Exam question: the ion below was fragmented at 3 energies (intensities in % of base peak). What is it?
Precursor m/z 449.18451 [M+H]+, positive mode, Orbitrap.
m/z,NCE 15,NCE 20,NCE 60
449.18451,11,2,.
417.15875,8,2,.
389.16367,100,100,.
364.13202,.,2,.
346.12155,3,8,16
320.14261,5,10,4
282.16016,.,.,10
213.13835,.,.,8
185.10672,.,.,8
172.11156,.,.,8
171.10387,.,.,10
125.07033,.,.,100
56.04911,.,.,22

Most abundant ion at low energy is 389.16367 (C19H25N4O3S+); at high energy it is 125.07033 (C6H9N2O+).
Annotate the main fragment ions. 389.16367 C19H25N4O3S+, 346.12155 C17H20N3O3S+, 282.16016 C17H20N3O+, 125.07033 C6H9N2O+, 56.04911 C3H6N+. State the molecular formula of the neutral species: C21H28N4O5S. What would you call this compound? METHYL N-({4-[4-METHYL-5-(4-METHYLPHENYL)-1,1-DIOXIDO-3-ISOTHIAZOLYL]-1,4-DIAZEPAN-1-YL}CARBONYL)ALANINATE. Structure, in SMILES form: COC(=O)C(C)NC(=O)N1CCCN(C2=NS(=O)(=O)C(c3ccc(C)cc3)=C2C)CC1.
